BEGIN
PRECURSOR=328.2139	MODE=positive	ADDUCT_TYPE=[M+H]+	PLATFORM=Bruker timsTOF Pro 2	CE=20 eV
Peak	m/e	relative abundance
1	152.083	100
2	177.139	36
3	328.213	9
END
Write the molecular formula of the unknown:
C18H25N5O
Assign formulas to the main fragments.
177.139 C11H17N2+; 152.083 C7H10N3O+
What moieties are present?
aniline nitrogen, urea, benzene ring, piperazine, pyrazole
Canonical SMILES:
Cc1ccccc1N1CCN(C(=O)Nc2c(C)nn(C)c2C)CC1
